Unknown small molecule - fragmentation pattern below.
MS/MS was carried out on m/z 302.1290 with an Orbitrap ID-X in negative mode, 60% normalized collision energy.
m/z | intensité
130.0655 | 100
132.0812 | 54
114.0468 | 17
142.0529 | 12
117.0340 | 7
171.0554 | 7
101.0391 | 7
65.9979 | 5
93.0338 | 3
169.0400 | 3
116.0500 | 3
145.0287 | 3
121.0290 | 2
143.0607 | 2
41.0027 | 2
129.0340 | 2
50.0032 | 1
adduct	[M-H]-
precursor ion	C19H16N3O-
formula	C19H17N3O
smiles	CC1CN(C(=O)c2cn[nH]c2-c2ccccc2)c2ccccc21
name	3-methyl-1-(3-phenyl-1H-pyrazole-4-carbonyl)-2,3-dihydro-1H-indole
